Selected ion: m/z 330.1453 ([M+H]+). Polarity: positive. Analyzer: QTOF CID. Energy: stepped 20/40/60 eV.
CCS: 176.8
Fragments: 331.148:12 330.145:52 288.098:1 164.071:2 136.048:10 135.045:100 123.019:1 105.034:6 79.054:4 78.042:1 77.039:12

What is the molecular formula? C17H19N3O4. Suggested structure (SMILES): CCCn1nc(C(=O)N(C)Cc2ccc3c(c2)OCO3)ccc1=O.
